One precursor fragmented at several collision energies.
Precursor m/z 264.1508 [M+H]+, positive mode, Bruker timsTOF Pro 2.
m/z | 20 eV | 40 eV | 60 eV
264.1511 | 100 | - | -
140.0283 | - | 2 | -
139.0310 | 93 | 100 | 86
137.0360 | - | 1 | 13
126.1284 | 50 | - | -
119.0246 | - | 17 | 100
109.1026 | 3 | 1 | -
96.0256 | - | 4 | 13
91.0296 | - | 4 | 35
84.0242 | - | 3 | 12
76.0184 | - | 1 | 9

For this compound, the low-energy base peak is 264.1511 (C14H19FN3O+) and the high-energy base peak is 119.0246 (C6H3N2O+).
1. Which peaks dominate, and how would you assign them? 139.0310 C6H4FN2O+; 126.1284 C8H16N+; 119.0246 C6H3N2O+; 96.0256 C5H3FN+; 91.0296 C5H3N2+
2. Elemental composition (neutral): C14H18FN3O
3. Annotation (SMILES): O=C(Nc1ccc(F)nc1)N1CC2(CCCCC2)C1
